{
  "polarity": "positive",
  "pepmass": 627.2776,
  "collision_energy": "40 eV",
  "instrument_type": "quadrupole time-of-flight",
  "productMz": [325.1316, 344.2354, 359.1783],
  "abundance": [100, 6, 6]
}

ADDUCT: [2M+Na]+
FORMULA: C17H19FN2O2
